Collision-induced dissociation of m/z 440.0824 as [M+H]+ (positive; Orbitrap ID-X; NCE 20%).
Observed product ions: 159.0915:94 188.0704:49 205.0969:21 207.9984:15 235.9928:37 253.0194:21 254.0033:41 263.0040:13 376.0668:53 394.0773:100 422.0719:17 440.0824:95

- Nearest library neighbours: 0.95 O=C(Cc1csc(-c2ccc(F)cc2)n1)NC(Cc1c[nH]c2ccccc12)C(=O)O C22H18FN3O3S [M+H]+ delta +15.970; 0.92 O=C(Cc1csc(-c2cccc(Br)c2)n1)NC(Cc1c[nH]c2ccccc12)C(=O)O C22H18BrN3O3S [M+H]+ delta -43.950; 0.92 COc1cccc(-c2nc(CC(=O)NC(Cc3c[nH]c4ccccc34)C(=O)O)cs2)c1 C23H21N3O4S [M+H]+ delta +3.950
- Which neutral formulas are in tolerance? C22H18ClN3O3S (-1.4 ppm), C16H21F3N3O2PS2 (-3.1 ppm), C19H18FNO8S (+3.2 ppm), C17H21ClF3N3OS2 (-3.5 ppm); 143 CHNOPSFCl formulas within 5 ppm
- Give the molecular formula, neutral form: C22H18ClN3O3S
- Proposed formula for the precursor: C22H19ClN3O3S+
- Write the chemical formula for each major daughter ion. 422.0719 C22H17ClN3O2S+, 394.0773 C21H17ClN3OS+, 376.0668 C21H15ClN3S+, 253.0194 C11H10ClN2OS+, 235.9928 C11H7ClNOS+, 205.0969 C11H13N2O2+, 188.0704 C11H10NO2+, 159.0915 C10H11N2+
